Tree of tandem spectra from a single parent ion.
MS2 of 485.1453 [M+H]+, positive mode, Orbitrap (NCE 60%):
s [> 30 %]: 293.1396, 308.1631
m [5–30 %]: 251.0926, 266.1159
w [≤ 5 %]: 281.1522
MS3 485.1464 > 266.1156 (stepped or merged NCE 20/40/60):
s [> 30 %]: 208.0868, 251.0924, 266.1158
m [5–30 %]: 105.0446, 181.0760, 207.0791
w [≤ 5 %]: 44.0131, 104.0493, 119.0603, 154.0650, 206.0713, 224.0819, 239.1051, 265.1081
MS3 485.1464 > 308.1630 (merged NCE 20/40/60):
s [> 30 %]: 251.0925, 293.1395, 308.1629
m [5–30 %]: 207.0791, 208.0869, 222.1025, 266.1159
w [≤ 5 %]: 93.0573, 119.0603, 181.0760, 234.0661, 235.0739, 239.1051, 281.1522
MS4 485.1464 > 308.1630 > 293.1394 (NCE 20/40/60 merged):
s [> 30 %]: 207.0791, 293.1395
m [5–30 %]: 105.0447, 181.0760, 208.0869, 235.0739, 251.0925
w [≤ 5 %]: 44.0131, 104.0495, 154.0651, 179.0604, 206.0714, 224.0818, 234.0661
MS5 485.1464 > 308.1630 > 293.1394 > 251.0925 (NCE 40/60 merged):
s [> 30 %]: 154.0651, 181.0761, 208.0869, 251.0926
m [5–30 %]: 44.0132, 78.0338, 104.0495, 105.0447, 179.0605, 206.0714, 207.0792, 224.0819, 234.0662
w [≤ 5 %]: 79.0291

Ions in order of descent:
C24H23F2N4O3S+ -(C9H9F2O2S)-> C15H14N4O+
FORMULA: C24H22F2N4O3S
CLASS: Organoheterocyclic compounds > Benzimidazoles > Phenylbenzimidazoles
SMILES: CC(C)NC(=O)c1ccc(-c2nc3cc(NS(=O)(=O)c4cc(F)cc(F)c4)ccc3n2C)cc1
NAME: 4-[5-(3,5-DIFLUOROBENZENESULFONAMIDO)-1-METHYL-1H-1,3-BENZODIAZOL-2-YL]-N-(PROPAN-2-YL)BENZAMIDE
